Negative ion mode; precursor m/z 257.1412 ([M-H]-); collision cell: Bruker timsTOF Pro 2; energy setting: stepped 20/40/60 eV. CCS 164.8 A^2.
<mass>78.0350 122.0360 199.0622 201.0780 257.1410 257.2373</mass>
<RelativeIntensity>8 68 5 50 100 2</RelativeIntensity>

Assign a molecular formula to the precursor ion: C14H17N4O-. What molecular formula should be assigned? C14H18N4O. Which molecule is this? N-(1-tert-butyl-3-methyl-1H-pyrazol-5-yl)pyridine-3-carboxamide. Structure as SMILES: Cc1cc(NC(=O)c2cccnc2)n(C(C)(C)C)n1.
